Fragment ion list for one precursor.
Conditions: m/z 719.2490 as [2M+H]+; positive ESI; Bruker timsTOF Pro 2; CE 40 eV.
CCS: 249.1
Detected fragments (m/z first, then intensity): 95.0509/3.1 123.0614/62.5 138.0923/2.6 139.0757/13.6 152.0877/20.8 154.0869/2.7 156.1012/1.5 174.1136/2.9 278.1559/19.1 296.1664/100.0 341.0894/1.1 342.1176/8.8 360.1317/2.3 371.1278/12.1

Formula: C16H22FNO5S
Identify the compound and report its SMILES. C1CC(C(CNS(=O)(=O)Cc2ccc(C)c(F)c2)C(=O)O)CCO1
